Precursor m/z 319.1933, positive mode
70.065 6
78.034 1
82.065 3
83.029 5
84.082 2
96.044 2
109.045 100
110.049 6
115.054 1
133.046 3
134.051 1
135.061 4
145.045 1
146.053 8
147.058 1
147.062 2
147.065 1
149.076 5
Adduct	[M+H]+
Neutral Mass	318.1856
Formula	C17H23FN4O
Precursor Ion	C17H24FN4O+
Smiles	C(=O)(NC1C2CNCC21)N1CCC(c2ccc(F)cc2)C(N)C1
Instrument	Bruker timsTOF Pro 2
Collision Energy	60 eV
Ccs	183.3
